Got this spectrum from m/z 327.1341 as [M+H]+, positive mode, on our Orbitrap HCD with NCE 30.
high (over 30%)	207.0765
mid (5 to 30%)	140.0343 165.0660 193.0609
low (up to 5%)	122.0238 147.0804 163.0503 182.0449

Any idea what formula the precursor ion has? C18H19N2O4+
Label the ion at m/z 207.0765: C10H11N2O3+
Best-fit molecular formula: C18H18N2O4
Predicted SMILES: COC(=O)c1cccc(C(=O)N2CCOc3ccccc3C2C)n1
